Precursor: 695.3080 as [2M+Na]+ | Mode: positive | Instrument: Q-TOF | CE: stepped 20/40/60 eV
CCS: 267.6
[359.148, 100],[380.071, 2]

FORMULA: C19H20N4O2
